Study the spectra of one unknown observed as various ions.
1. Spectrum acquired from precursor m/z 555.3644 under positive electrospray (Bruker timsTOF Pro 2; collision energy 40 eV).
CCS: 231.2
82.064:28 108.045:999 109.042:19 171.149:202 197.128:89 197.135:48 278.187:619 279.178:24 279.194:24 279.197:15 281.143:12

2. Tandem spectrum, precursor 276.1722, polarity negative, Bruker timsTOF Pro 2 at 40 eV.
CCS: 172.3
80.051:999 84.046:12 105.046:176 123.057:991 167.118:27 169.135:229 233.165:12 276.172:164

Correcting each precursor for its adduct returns 277.1786 from 555.3644 as [2M+H]+, 277.1795 from 276.1722 as [M-H]-.
{"formula": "C15H23N3O2", "fragments": "from the [M-H]- precursor, 169.135 C9H17N2O-; 123.057 C6H7N2O-; 105.046 C6H5N2-; 80.051 C5H6N-", "smiles": "Cc1cc[nH]c1C(=O)NC1CCC(=O)NC1C(C)(C)C"}
